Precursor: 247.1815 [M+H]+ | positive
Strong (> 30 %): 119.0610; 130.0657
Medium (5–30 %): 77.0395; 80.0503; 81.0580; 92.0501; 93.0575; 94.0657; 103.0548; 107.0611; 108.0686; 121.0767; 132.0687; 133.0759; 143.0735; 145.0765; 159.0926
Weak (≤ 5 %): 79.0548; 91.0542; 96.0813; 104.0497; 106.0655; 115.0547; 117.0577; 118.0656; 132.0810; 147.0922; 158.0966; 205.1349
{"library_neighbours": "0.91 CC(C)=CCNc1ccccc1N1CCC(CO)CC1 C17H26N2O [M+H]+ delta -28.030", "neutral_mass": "246.1732", "formula": "C15H22N2O", "fragments": "130.0657 C9H8N+; 119.0610 C7H7N2+; 108.0686 C6H8N2+", "diagnostic_ions": "77.0395 = phenyl", "smiles": "C=CCNc1ccccc1N1CCC(CO)CC1", "instrument": "Bruker timsTOF Pro 2", "collision_energy": "60 eV", "ccs": "155.3"}
